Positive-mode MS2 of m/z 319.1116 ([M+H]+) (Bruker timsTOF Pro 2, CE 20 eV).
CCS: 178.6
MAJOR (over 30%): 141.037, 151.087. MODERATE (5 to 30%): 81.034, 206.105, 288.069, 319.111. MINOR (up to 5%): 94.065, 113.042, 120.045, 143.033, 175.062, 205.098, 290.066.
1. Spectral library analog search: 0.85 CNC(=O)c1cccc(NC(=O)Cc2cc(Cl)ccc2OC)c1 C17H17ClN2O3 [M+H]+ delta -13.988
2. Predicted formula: C16H18N2O3S
3. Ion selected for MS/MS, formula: C16H19N2O3S+
4. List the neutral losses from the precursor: CH5N (methylamine) to 288.069
5. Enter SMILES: C(=O)(Nc1cccc(C(=O)NC)c1)C(C)Sc1ccoc1C
6. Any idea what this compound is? N-methyl-3-{2-[(2-methylfuran-3-yl)sulfanyl]propanamido}benzamide
